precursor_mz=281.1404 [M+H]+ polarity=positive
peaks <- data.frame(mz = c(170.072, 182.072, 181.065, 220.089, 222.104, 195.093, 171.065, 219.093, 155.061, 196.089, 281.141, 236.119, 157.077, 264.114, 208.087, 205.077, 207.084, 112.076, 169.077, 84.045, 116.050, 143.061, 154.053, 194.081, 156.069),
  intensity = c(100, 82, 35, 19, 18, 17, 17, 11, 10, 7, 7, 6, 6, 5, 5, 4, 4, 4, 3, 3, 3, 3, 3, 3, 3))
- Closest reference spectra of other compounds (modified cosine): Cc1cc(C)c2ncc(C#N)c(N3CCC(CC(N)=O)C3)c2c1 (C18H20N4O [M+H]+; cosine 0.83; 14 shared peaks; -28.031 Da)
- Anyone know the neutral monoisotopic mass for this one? 280.1324
- Give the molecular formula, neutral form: C16H16N4O
- Main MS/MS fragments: 220.089 C14H10N3+, 182.072 C11H8N3+, 170.072 C10H8N3+
- Moieties: amide; nitrile; benzene ring; pyridine; pyrrolidine
- Compound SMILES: C(N)(=O)CC1CCN(c2c(C#N)cnc3ccccc23)C1
- MS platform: Bruker timsTOF Pro 2
- Which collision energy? 40 eV
- Collision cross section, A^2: 165.6
